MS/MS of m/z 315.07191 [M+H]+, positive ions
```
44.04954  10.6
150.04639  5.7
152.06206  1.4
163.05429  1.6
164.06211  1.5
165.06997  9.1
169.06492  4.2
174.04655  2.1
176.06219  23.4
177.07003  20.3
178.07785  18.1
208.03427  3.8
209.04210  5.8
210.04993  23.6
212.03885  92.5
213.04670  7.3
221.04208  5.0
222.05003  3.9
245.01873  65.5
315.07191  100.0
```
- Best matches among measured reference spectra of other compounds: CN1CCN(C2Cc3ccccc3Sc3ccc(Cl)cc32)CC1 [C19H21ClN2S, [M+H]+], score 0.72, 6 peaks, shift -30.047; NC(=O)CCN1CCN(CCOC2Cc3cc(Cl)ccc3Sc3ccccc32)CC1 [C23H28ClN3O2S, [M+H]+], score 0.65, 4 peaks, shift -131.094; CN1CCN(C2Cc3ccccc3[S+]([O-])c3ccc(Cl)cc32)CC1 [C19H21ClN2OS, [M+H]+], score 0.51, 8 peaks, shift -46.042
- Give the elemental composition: C17H15ClN2S
- Parent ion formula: C17H16ClN2S+
- Proposed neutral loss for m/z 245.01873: C3H6N2
- Proposed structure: Clc1ccc2c(c1)C(C1=NCCN1)c1ccccc1CS2
- Instrument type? Orbitrap ID-X, MSn scans merged into one pseudo-MS2
- Energy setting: stepped or merged NCE 20/40/45/60
